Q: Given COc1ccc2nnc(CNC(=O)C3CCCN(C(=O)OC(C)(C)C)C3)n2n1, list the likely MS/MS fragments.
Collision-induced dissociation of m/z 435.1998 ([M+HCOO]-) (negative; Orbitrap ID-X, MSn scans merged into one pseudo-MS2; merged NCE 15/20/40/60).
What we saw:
44.998(100) CHO2-
158.991(26)
174.002(27)
256.080(14)
390.127(23)
